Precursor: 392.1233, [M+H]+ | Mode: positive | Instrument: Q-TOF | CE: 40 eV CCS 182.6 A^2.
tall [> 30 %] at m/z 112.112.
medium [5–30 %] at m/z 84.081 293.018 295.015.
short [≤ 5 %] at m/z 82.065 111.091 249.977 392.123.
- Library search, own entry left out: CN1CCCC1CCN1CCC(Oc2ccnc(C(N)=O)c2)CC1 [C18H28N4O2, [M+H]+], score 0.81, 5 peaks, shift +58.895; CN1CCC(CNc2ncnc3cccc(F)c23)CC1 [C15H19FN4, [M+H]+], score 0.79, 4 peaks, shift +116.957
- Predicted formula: C16H26ClN3O2S2
- What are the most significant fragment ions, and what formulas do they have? 293.018 C10H14ClN2O2S2+, 112.112 C7H14N+, 84.081 C5H10N+
- Top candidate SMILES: CN1CCCC1CCN1CCCN(S(=O)(=O)c2ccc(Cl)s2)CC1
